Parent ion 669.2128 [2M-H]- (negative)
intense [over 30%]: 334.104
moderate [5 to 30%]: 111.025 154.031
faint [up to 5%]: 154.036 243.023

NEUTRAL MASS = 335.1104
FORMULA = C16H18FN3O2S
RDBE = 9
SMILES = C1CCCN1c1nc(CCNC(=O)c2ccc(O)cc2F)cs1
INSTRUMENT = Bruker timsTOF Pro 2
COLLISION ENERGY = 60 eV
CCS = 233.8
